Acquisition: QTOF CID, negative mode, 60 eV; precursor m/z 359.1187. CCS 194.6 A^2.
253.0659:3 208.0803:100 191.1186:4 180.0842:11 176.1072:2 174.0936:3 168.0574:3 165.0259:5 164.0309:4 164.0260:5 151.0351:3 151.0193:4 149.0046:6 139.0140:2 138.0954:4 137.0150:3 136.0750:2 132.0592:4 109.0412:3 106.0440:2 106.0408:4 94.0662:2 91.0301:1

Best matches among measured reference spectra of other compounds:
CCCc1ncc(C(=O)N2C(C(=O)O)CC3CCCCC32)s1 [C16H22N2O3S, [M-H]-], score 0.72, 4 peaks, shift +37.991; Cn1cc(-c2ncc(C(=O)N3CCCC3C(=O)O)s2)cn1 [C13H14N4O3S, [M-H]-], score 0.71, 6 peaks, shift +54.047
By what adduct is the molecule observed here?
[M-H]-
What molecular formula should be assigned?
C17H20N4O3S
Q: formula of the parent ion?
C17H19N4O3S-
Functional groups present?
carboxylic acid, amide, pyrrolidine, pyrazole, thiazole
Best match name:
1-[2-(1-methyl-1H-pyrazol-4-yl)-1,3-thiazole-5-carbonyl]-octahydro-1H-indole-2-carboxylic acid
Output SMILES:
Cn1cc(-c2ncc(C(=O)N3C(C(=O)O)CC4CCCCC43)s2)cn1
